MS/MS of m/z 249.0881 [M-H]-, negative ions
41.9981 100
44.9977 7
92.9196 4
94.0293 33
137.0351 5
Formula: C12H14N2O4
Precursor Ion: C12H13N2O4-
Diagnostic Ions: 41.9981 = cyanate
Groups: carboxylic acid, amide, pyridine
Name: 1-{[(2-oxo-1,2-dihydropyridin-4-yl)formamido]methyl}cyclobutane-1-carboxylic acid
Smiles: O=C(NCC1(C(=O)O)CCC1)c1cc[nH]c(=O)c1
Instrument: Orbitrap ID-X
Collision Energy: NCE 60
